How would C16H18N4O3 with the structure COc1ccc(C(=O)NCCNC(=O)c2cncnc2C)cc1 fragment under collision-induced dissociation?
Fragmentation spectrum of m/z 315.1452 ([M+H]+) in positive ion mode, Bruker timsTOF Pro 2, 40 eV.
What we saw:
77.0388 ... 12%, 92.0256 ... 4%, 107.0496 ... 12%, 135.0446 ... 100%
CCS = 179.1
